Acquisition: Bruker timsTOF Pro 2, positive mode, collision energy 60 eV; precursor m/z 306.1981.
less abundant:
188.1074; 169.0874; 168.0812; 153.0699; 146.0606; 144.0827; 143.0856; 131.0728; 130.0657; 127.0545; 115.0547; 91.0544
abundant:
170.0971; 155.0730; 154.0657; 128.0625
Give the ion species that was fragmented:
[M+H]+
Monoisotopic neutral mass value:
305.1903
Precursor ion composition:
C17H25FN3O+
Formula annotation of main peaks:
168.0812 C12H10N+, 155.0730 C11H9N+, 154.0657 C11H8N+, 146.0606 C9H8NO+, 91.0544 C7H7+
Annotation, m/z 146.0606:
C9H8NO+
Name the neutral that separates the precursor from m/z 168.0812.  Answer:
C5H15FN2O
Based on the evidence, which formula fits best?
C17H24FN3O
How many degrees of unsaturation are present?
7
List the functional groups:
amide, secondary amine, aniline nitrogen, benzene ring, pyrrolidine
Putative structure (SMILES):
Cc1ccc(N2CCCC2)c(C(=O)NCC2CC(F)CN2)c1
